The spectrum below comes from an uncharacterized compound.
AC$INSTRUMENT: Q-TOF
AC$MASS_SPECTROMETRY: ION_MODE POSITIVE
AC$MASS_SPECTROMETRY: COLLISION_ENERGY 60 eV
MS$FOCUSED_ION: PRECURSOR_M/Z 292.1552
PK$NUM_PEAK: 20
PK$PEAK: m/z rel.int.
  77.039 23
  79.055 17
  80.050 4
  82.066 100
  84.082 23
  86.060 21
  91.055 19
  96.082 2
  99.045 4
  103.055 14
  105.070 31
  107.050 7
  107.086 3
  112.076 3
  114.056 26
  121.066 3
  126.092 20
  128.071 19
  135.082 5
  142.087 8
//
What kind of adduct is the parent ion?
[M+H]+
What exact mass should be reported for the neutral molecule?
291.1471
Parent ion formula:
C16H22NO4+
Which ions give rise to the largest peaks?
128.071 C6H10NO2+, 126.092 C7H12NO+, 114.056 C5H8NO2+, 105.070 C8H9+, 86.060 C4H8NO+, 84.082 C5H10N+, 82.066 C5H8N+, 77.039 C6H5+
What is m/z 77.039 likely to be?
C6H5+
If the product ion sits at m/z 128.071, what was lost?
C10H12O2
Characteristic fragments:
84.082 = tetrahydropyridinium (piperidine type), 77.039 = phenyl
Q: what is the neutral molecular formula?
C16H21NO4
Ring/double-bond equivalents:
7
Functional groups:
carboxylic acid, amide, benzene ring, piperidine
Connectivity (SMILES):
Cc1ccc(C)c(OCC(=O)N2CCC(C(=O)O)CC2)c1
What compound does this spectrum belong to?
1-[2-(2,5-dimethylphenoxy)acetyl]piperidine-4-carboxylic acid
